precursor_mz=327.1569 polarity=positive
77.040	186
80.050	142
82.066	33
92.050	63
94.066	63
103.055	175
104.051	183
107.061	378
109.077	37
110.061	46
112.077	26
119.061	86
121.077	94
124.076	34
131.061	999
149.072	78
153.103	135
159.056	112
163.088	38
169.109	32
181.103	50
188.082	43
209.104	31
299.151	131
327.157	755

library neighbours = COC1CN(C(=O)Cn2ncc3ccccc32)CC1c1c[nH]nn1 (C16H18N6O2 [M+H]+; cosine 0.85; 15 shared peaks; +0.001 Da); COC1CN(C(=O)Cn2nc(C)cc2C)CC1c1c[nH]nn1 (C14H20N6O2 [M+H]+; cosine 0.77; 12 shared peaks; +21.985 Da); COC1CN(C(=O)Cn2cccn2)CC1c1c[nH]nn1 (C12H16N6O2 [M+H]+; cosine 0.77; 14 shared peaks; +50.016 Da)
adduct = [M+H]+
formula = C16H18N6O2
smiles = COC1CN(C(=O)Cn2cc3ccccc3n2)CC1c1c[nH]nn1
name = 2-(2H-indazol-2-yl)-1-[(3S,4S)-3-methoxy-4-(1H-1,2,3-triazol-4-yl)pyrrolidin-1-yl]ethan-1-one
instrument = Bruker timsTOF Pro 2
collision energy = stepped 20/40/60 eV
ccs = 173.3
